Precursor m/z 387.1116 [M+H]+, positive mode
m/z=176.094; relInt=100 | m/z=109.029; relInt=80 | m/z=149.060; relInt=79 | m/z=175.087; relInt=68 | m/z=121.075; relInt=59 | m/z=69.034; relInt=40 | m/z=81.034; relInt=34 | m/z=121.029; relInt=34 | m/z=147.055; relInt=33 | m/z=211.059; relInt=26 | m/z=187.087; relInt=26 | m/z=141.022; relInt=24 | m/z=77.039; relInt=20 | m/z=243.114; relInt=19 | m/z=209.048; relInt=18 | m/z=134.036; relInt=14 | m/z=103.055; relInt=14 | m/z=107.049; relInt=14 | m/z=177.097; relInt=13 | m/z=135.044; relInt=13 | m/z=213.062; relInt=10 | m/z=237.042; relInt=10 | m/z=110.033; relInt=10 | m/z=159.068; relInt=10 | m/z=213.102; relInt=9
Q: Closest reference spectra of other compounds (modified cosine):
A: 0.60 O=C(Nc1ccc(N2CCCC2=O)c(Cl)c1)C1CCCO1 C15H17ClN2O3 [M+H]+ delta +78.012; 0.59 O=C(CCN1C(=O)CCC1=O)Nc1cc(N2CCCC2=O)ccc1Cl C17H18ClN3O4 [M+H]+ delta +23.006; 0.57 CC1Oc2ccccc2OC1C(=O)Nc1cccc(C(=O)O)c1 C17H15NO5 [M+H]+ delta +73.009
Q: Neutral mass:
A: 386.1033
Q: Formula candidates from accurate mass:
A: C16H12F2N8O2 (-2.1 ppm), C20H19ClN2O4 (+2.6 ppm), C13H13F3N8O3 (-5.0 ppm), C13H23F5O3S2 (+8.9 ppm), C13H21F6O4P (-9.9 ppm); 162 CHNOPSFCl formulas within 10 ppm
Q: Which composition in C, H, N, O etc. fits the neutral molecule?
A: C20H19ClN2O4
Q: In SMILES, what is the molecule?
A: CC1Oc2ccccc2OC1C(=O)Nc1ccc(N2CCCC2=O)c(Cl)c1
Q: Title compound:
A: N-[3-chloro-4-(2-oxopyrrolidin-1-yl)phenyl]-3-methyl-2,3-dihydro-1,4-benzodioxine-2-carboxamide
Q: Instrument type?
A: Bruker timsTOF Pro 2
Q: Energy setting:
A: 60 eV
Q: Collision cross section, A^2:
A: 196.2
